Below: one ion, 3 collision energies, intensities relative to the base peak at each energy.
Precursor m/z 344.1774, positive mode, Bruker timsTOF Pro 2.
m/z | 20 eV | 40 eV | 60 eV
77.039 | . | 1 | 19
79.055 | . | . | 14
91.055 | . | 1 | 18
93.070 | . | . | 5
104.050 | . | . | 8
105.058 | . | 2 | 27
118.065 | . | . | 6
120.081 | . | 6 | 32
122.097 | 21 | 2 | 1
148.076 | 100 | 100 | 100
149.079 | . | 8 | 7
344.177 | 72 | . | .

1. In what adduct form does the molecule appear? [M+H]+
2. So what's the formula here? C19H22FN3O2
3. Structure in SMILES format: CN(C)c1ccc(C(=O)Nc2cc(F)cc(N3CCOCC3)c2)cc1
